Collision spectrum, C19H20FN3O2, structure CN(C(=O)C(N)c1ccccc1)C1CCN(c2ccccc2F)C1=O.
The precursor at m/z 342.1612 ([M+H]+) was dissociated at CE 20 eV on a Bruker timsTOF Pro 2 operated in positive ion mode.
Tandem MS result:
DOMINANT, above 30% of base peak | 209.1089 [C11H14FN2O+]
INTERMEDIATE, 5-30% | 106.0653 [C7H8N+]; 297.1399 [C18H18FN2O+]; 325.1346 [C19H18FN2O2+]
MINOR, below 5% | 181.1139 [C10H14FN2+]; 342.1619 [C19H21FN3O2+]
CCS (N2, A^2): 182.9
